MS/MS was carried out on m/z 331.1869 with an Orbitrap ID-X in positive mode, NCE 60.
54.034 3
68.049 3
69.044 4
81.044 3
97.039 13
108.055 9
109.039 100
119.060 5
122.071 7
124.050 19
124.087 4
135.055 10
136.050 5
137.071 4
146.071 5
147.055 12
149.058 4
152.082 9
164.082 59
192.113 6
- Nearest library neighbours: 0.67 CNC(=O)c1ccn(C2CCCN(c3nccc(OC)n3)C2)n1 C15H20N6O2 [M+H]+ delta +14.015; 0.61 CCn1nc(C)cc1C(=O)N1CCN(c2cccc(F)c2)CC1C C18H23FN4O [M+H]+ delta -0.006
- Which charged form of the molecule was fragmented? [M+H]+
- Elemental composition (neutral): C16H22N6O2
- Candidate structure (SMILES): C(=O)(c1ccnn1C)N(C)C1CCN(c2nccnc2OCC)C1
- Proposed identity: N~5~-[1-(3-ETHOXY-2-PYRAZINYL)TETRAHYDRO-1H-PYRROL-3-YL]-N~5~,1-DIMETHYL-1H-PYRAZOLE-5-CARBOXAMIDE
